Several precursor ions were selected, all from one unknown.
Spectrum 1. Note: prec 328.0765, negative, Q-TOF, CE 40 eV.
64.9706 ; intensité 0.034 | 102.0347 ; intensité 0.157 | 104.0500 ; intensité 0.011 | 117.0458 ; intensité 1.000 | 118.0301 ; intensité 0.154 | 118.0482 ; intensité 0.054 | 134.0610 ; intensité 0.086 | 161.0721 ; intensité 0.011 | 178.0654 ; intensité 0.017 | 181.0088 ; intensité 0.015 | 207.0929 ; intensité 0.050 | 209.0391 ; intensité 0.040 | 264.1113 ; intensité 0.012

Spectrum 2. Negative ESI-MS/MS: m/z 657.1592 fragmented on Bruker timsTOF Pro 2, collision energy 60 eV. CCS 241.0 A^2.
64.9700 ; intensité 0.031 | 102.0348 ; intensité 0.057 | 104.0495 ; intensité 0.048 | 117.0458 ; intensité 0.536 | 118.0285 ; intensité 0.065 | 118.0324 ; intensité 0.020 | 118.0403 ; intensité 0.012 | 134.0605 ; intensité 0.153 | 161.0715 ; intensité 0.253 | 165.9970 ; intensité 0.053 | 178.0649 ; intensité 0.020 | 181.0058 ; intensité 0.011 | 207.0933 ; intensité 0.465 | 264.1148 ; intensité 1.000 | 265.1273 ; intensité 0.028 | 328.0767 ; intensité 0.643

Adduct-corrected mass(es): 329.0838 from 328.0765 as [M-H]-; 329.0832 from 657.1592 as [2M-H]-.
Question: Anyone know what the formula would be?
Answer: C16H15N3O3S
Question: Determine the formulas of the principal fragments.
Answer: from the [M-H]- precursor, 209.0391 C9H9N2O2S-; 134.0610 C8H8NO-; 118.0301 C7H4NO-; 117.0458 C7H5N2-; 102.0347 C7H4N-
Question: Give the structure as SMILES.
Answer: CNC(=O)c1cccc(CNS(=O)(=O)c2ccc(C#N)cc2)c1
